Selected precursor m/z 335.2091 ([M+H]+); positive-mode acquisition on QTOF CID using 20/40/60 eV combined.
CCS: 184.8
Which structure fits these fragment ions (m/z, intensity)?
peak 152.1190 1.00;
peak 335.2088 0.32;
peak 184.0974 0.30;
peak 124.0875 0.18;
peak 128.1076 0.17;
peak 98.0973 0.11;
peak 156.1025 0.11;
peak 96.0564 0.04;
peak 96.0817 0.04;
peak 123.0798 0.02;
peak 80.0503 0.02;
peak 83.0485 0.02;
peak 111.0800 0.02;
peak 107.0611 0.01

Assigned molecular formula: C17H26N4O3. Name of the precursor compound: N-(5-cyclopropyl-1-ethyl-1H-pyrazol-3-yl)-2-(3-methoxy-2-oxoazepan-1-yl)acetamide. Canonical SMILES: CCn1nc(NC(=O)CN2CCCCC(OC)C2=O)cc1C1CC1.
